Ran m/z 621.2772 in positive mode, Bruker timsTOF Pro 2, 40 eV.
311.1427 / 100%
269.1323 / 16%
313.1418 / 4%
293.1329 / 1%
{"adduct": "[2M+H]+", "formula": "C15H22N2O3S"}
